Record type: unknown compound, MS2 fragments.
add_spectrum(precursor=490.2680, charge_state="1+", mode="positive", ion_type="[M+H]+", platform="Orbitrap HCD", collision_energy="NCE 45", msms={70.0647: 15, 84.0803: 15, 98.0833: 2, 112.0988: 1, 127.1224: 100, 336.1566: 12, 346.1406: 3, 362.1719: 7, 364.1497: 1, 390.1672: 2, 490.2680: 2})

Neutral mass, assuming [M+H]+: 490.2680 - 1.0073 = 489.2607 Da.
73 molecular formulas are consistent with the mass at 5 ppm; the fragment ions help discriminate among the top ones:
C22H40N3O7P +0.7 ppm, 99%
C25H31N9O2 +1.3 ppm, 99%
C17H32F5N9O2 +1.7 ppm, 99%
C25H39N5OS2 +2.3 ppm, 100%
Fragment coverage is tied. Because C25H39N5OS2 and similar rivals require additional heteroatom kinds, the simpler C25H31N9O2 is chosen (+1.3 ppm; RDBE 15).
Working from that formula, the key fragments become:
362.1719 C19H20N7O+, loss of C6H12N2O
336.1566 C17H18N7O+, loss of C8H14N2O
127.1224 C7H15N2+, loss of C18H17N7O2
84.0803 C5H10N+, loss of C20H22N8O2
70.0647 C4H8N+, loss of C21H24N8O2
Proposed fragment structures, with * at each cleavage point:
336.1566 *Nc1cccc2c(-c3ccnc(Nc4cn(C)nc4OC)n3)c[nH]c12
127.1224 *C(C)N1CCN(C)CC1
84.0803 *CCN(C)CC*
Answer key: golidocitinib (C25H31N9O2); SMILES COc1nn(C)cc1Nc1nccc(-c2c[nH]c3c(NC(=O)C(C)N4CCN(C)CC4)cccc23)n1
Positional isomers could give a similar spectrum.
